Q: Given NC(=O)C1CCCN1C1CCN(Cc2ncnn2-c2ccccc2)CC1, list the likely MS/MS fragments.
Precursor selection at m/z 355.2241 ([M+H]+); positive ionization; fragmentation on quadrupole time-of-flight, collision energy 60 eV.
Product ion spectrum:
>30% at m/z 96.0813, 122.0970, 131.0608, 158.0717.
5-30% at m/z 94.0658, 98.0970, 104.0501, 167.1184.
